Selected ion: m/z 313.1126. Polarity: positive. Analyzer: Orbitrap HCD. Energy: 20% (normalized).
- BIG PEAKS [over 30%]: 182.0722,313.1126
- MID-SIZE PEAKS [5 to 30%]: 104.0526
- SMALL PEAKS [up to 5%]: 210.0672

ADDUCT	[M+H]+
NEUTRAL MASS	312.1056
FORMULA	C13H17FN4O2S
RDBE	7
SMILES	O=C(C1CN(c2ncc(F)cn2)CCO1)N1CCSCC1
